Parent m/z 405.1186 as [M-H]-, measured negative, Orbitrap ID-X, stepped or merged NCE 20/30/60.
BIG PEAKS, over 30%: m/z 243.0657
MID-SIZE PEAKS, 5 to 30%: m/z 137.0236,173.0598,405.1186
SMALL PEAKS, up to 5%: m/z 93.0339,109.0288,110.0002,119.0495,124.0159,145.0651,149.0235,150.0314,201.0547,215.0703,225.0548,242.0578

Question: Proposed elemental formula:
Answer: C20H22O9
Question: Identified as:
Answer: tetrahydroxyl diphenylethylene-2-o-glucoside
Question: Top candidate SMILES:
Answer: OCC1OC(Oc2c(O)cc(O)cc2C=Cc2ccc(O)cc2)C(O)C(O)C1O
